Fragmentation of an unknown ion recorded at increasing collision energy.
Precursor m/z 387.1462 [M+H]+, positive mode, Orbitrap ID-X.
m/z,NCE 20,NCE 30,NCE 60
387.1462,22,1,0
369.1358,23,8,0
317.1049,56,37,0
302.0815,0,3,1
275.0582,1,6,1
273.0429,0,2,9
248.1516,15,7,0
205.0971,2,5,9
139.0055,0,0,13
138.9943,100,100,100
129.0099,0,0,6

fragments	369.1358 C21H22ClN2O2+, 317.1049 C17H18ClN2O2+, 248.1516 C14H20N2O2+, 138.9943 C7H4ClO+
formula	C21H23ClN2O3
smiles	CCCN1C(=O)C(C)(C)COc2ccc(NC(=O)c3ccc(Cl)cc3)cc21
